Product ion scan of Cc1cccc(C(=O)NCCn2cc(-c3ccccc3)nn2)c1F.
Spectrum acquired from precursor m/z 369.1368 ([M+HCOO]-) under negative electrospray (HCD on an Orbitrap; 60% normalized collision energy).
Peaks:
44.998 (100), 144.056 (88), 117.045 (42), 116.050 (15), 89.039 (6), 41.998 (3, CNO-), 273.102 (2)
